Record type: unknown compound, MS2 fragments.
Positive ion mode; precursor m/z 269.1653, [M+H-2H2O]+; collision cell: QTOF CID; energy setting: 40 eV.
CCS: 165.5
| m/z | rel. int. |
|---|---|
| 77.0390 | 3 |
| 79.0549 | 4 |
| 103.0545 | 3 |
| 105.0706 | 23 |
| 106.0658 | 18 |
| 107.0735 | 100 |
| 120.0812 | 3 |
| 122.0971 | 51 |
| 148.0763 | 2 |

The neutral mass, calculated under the [M+H-2H2O]+ assumption, is 269.1653 + 35.0139 = 304.1792 Da.
Considering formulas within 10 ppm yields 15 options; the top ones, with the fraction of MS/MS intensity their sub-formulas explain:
C17H24N2O3 +1.5 ppm, 100%
C14H25FN2O4 -2.2 ppm, 100%
C11H25N6O2P +4.9 ppm, 100%
C14H28N2O3S -9.6 ppm, 100%
Tie-break: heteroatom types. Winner C17H24N2O3 (+1.5 ppm, RDBE 7); runner-up C14H25FN2O4 needs more element kinds.
Diagnostic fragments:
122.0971 C8H12N+, loss of C9H9NO
120.0812 C8H10N+, loss of C9H11NO
107.0735 C7H9N+, loss of C10H12NO
106.0658 C7H8N+, loss of C10H13NO
105.0706 C8H9+, loss of C9H12N2O
79.0549 C6H7+, loss of C11H14N2O
77.0390 C6H5+, loss of C11H16N2O; phenyl
Fragment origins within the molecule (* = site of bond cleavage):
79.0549 *c1ccccc1*
77.0390 *c1ccccc1*
Compound: COC(=O)CN1CCC(NC2CCOc3ccccc32)CC1; Formula: C17H24N2O3
